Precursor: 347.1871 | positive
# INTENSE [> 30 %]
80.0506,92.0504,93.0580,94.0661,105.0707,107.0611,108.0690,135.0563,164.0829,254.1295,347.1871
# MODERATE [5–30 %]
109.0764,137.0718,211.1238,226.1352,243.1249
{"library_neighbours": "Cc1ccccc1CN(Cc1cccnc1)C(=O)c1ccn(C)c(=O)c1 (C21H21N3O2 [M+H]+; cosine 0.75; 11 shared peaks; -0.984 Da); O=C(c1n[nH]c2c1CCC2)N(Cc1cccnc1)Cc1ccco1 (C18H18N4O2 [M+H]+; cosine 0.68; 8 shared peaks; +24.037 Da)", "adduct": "[M+H]+", "formula": "C21H22N4O", "fragments": "164.0829 C8H10N3O+; 135.0563 C7H7N2O+; 108.0690 C6H8N2+; 105.0707 C8H9+; 94.0661 C6H8N+", "smiles": "CNc1cc(C(=O)N(CCc2ccccc2)Cc2cccnc2)ccn1", "instrument": "Bruker timsTOF Pro 2", "collision_energy": "40 eV", "ccs": "185.1"}
